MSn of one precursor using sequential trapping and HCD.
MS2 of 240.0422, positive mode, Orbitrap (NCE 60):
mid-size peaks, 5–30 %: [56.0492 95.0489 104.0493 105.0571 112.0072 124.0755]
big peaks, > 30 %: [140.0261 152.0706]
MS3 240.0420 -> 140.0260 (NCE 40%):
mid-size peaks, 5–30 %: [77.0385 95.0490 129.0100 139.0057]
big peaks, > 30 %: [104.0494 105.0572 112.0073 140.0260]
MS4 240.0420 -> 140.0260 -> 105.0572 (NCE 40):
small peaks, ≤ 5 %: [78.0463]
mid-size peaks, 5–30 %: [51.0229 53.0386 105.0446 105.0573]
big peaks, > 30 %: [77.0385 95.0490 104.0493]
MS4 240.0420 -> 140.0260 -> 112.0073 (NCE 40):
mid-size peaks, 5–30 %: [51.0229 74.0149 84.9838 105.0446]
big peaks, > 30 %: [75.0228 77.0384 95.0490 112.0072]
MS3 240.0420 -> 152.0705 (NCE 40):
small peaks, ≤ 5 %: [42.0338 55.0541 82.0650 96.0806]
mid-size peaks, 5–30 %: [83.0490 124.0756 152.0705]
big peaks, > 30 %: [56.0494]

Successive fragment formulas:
C11H11ClNO3+ -(C4H4O3)-> C7H7ClN+ -(Cl)-> C7H7N+
C11H11ClNO3+ -(C4H4O3)-> C7H7ClN+ -(CH2N)-> C6H5Cl+
Q: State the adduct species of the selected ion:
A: [M+H]+
Q: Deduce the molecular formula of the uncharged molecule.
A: C11H10ClNO3
Q: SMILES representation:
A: O=C(O)C1CC(=O)N(c2ccc(Cl)cc2)C1
Q: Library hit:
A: 1-(4-chlorophenyl)-5-oxopyrrolidine-3-carboxylic acid
